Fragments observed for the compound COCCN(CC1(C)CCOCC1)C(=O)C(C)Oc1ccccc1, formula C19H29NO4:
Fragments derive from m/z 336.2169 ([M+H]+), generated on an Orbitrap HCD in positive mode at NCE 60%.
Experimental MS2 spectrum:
67.0539 <0.18>; 69.0695 <0.18>; 91.0539 <0.18>; 93.0696 <0.63>; 95.0489 <0.50>; 95.0852 <0.25>; 121.0646 <1.00>; 182.1177 <0.25>
